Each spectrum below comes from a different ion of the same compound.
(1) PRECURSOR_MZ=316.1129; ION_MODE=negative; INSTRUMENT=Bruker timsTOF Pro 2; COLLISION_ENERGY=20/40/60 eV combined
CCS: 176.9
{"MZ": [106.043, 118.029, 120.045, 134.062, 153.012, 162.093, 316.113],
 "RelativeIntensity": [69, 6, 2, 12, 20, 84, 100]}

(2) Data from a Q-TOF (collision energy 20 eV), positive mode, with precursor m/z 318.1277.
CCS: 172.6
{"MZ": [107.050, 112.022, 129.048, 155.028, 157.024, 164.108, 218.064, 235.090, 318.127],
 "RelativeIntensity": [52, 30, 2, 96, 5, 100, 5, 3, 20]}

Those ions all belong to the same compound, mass 317.1202 from 316.1129 as [M-H]-, 317.1204 from 318.1277 as [M+H]+.
Q: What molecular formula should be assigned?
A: C16H19N3O2S
Q: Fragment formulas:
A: from the [M-H]- precursor, 162.093 C10H12NO-; 153.012 C6H5N2OS-; 134.062 C8H8NO-; 118.029 C7H4NO-
Q: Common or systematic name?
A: 1-cyclopropyl-1-[(3-hydroxyphenyl)methyl]-3-[(2-methyl-1,3-thiazol-4-yl)methyl]urea
Q: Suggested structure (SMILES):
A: C(c1cccc(O)c1)N(C(=O)NCc1csc(C)n1)C1CC1
